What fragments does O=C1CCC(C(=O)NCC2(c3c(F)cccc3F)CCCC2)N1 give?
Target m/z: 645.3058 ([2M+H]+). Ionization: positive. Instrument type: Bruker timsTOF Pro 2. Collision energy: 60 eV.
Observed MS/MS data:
MZ & norm. int. \\
323.157 & 63 \\
289.134 & 2 \\
212.125 & 100 \\
195.098 & 86 \\
151.035 & 3 \\
141.052 & 6 \\
129.067 & 25 \\
127.036 & 78 \\
98.097 & 2 \\
84.046 & 68 \\
81.071 & 3 \\
Ion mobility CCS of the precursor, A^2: 239.0
